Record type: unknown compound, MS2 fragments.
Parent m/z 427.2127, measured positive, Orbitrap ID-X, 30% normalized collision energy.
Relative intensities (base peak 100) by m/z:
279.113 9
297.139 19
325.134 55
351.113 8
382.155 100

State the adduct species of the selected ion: [M+H]+. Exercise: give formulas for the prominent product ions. 382.155 C24H20N3O2+; 325.134 C22H17N2O+; 297.139 C21H17N2+. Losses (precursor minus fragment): C2H7N (dimethylamine or ethylamine) to 382.155. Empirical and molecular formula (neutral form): C26H26N4O2. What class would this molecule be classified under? Organoheterocyclic compounds > Indoles and derivatives > Indolecarboxylic acids and derivatives. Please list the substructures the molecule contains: amide, tertiary amine, benzene ring, indole. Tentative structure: CNC(=O)c1ccc2c(C(=Nc3cccc(CN(C)C)c3)c3ccccc3)c(O)[nH]c2c1. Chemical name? MEK inhibitor.
